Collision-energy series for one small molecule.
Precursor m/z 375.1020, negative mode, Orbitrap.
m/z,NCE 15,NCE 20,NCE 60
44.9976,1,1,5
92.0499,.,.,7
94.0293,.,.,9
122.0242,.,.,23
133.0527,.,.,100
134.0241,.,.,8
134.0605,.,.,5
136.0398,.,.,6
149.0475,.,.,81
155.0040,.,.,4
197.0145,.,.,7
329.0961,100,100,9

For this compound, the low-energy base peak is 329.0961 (C17H17N2O3S-) and the high-energy base peak is 133.0527 (C8H7NO-).
1. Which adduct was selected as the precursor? [M+HCOO]-
2. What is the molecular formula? C17H18N2O3S
3. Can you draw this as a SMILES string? CC(=O)Nc1ccc(S(=O)(=O)N2CCc3ccccc3C2)cc1
